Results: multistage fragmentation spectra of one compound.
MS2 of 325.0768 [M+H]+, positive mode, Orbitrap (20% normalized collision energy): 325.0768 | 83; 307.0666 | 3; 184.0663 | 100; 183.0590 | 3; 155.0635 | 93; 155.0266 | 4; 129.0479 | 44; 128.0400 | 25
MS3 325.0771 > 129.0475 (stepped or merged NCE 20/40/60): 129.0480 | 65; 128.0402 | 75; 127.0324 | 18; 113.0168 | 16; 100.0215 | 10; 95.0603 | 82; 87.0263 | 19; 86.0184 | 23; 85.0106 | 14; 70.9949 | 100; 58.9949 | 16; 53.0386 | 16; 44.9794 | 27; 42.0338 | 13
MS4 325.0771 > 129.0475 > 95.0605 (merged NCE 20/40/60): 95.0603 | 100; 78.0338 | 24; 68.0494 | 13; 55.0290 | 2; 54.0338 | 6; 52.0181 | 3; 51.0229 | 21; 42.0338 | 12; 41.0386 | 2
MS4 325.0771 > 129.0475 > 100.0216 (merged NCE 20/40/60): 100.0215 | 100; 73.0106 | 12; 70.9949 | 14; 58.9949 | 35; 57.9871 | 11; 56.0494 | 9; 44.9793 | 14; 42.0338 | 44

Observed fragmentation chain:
C15H18ClN2O2S+ -(C10H9ClO2)-> C5H9N2S+ -(H2S)-> C5H7N2+
C15H18ClN2O2S+ -(C10H9ClO2)-> C5H9N2S+ -(CH3N)-> C4H6NS+
Q: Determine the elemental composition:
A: C15H17ClN2O2S
Q: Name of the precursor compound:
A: 2-(4-chloro-2-methylphenoxy)-N-(4,5-dimethyl-1,3-thiazol-2-yl)propanamide
Q: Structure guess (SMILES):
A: Cc1cc(Cl)ccc1OC(C)C(=O)Nc1nc(C)c(C)s1
